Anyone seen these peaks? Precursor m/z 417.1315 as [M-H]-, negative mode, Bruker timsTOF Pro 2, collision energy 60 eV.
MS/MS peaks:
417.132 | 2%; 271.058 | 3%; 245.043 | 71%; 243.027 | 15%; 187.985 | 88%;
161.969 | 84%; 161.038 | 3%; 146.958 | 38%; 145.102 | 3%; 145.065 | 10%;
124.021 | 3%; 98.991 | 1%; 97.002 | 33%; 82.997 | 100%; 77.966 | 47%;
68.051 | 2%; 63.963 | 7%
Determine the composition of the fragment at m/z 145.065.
C10H9O-
Based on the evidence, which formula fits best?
C21H26N2O3S2
Structure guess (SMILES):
Cc1cc(C)cc(C2(C(=O)N3CCC(NS(=O)(=O)c4cccs4)CC3)CC2)c1
Compound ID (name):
N-{1-[1-(3,5-dimethylphenyl)cyclopropanecarbonyl]piperidin-4-yl}thiophene-2-sulfonamide
